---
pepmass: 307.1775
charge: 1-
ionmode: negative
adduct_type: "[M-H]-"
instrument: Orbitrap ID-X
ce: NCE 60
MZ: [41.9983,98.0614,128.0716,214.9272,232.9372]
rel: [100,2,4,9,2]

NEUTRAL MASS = 308.1848
PRECURSOR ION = C15H23N4O3-
FRAGMENTS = 41.9983 CNO-
DIAGNOSTIC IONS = 41.9983 = cyanate
FORMULA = C15H24N4O3
RDBE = 6
GROUPS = urea; piperidine
SMILES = CCNC(=O)N1CCCCC1c1nnc(C2CCOCC2)o1
